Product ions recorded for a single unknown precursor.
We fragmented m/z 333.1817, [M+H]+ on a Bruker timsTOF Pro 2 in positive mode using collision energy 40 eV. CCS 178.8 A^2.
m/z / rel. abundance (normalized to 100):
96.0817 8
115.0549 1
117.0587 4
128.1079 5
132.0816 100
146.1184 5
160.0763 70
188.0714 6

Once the [M+H]+ adduct is accounted for, M = 333.1817 - 1.0073 = 332.1744 Da.
Considering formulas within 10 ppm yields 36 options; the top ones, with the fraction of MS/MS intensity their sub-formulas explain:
C11H24N8O2S +0.4 ppm, 61%
C19H20N6 -1.6 ppm, 92%
C18H24N2O4 +2.5 ppm, 100%
C16H21FN6O -5.0 ppm, 100%
C18H25ClN4 -7.1 ppm, 92%
Parsimony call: C18H24N2O4 (+2.5 ppm, RDBE 8) beats C16H21FN6O, which covers the fragments equally but needs more heteroatom kinds.
Assign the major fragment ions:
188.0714 C11H10NO2+, loss of C7H15NO2
160.0763 C10H10NO+, loss of C8H15NO3
132.0816 C9H10N+, loss of C9H15NO4
128.1079 C7H14NO+, loss of C11H11NO3
96.0817 C6H10N+, loss of C12H15NO4
Conclusion: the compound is COCC1(O)CCN(C(=O)CN2C(=O)CCc3ccccc32)CC1, formula C18H24N2O4.
